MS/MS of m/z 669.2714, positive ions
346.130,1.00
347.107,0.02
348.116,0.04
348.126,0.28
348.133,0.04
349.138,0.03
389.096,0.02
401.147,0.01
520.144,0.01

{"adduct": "[2M+Na]+", "neutral_mass": "323.1401", "formula": "C16H22ClN3O2", "instrument": "Bruker timsTOF Pro 2", "collision_energy": "20 eV", "ccs": "264.5"}
